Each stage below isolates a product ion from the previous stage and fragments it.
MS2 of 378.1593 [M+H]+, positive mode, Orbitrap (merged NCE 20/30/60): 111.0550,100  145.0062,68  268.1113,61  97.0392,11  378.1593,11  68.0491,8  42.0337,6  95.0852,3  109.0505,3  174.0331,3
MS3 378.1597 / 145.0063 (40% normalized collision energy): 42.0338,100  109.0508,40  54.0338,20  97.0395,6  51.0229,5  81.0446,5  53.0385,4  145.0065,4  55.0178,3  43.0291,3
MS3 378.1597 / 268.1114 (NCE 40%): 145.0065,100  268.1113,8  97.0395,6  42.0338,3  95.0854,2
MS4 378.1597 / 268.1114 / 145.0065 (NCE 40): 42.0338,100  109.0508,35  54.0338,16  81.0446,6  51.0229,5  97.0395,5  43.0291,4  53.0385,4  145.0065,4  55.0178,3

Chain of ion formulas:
C17H24N5O3S+, minus C13H19N3O gives C4H5N2O2S+
C17H24N5O3S+, minus C5H6N2O gives C12H18N3O2S+, minus C8H13N gives C4H5N2O2S+
What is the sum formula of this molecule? C17H23N5O3S
Can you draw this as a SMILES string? Cc1ccnc(OCC23CCCC2CN(S(=O)(=O)c2cnn(C)c2)C3)n1
